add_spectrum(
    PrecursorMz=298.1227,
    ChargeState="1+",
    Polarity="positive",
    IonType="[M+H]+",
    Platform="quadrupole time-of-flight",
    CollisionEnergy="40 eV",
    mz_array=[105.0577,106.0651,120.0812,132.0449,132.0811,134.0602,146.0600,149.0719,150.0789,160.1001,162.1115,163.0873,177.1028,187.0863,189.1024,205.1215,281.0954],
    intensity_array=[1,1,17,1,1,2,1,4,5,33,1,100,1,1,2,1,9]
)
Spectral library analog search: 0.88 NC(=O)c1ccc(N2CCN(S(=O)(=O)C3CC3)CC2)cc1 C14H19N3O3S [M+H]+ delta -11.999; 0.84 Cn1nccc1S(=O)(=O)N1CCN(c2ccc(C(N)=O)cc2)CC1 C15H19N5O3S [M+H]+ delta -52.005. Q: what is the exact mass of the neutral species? 297.1147. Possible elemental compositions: C11H13F2N7O (+1.5 ppm), C13H19N3O3S (+2.4 ppm), C15H20ClNO3 (+7.6 ppm), C13H16FN3O4 (+9.9 ppm); 31 CHNOPSFCl formulas within 10 ppm. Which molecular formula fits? C13H19N3O3S. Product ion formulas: 281.0954 C13H17N2O3S+; 163.0873 C9H11N2O+; 160.1001 C10H12N2+; 150.0789 C8H10N2O+; 149.0719 C8H9N2O+; 120.0812 C8H10N+. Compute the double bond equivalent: 6. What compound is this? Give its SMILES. CCS(=O)(=O)N1CCN(c2ccc(C(N)=O)cc2)CC1.
